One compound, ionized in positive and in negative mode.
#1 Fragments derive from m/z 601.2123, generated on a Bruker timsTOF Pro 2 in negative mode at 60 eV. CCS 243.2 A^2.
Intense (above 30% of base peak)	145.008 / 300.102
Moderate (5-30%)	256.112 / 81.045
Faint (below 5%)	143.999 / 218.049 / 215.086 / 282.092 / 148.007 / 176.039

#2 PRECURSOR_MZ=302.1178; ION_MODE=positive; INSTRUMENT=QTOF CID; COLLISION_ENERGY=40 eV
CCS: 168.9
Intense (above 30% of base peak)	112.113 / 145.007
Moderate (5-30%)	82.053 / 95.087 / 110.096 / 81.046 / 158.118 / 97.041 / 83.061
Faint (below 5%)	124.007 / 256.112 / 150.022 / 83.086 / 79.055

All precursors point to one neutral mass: 301.1098 from 601.2123 as [2M-H]-; 301.1105 from 302.1178 as [M+H]+.
formula	C12H19N3O4S
fragments	from the [2M-H]- precursor, 300.102 C12H18N3O4S-, 256.112 C11H18N3O2S-, 145.008 C4H5N2O2S-, 81.045 C4H5N2-
smiles	Cc1[nH]ncc1S(=O)(=O)N1CCCCCCC1C(=O)O
